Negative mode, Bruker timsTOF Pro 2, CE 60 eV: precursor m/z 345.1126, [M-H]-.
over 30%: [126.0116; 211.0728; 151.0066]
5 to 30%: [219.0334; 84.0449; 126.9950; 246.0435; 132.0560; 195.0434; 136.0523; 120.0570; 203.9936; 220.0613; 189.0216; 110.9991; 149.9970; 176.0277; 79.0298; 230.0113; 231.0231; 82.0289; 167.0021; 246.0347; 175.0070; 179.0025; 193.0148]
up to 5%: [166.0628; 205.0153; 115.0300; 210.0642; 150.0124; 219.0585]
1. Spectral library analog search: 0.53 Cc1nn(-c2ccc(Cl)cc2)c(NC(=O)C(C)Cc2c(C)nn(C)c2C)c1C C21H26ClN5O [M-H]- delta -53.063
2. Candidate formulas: C17H19ClN4O2 (+0.6 ppm), C14H23Cl2F3N2 (+2.4 ppm), C15H18ClF3N4 (+7.7 ppm), C10H13F3N10O (-7.8 ppm); 88 CHNOPSFCl formulas within 10 ppm
3. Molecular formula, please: C17H19ClN4O2
4. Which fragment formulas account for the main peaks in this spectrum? 246.0435 C12H9ClN3O-; 219.0334 C11H8ClN2O-; 136.0523 C6H6N3O-; 132.0560 C7H6N3-; 84.0449 C4H6NO-
5. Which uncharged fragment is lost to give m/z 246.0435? C5H9NO
6. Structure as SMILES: Cc1nn(-c2ccc(Cl)cc2)c(NC(=O)CN2CCCC2=O)c1C
